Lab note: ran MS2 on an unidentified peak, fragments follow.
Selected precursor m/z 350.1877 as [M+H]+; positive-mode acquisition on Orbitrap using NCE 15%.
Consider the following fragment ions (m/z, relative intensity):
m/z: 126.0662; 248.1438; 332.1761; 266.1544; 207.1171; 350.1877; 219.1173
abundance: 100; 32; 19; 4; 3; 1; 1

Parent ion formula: C21H24N3O2+
Assignment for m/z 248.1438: C18H18N+
Formula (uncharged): C21H23N3O2
Identify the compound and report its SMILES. Cc1noc(CN2CCC(O)(c3ccc(-c4ccccc4)cc3)CC2)n1
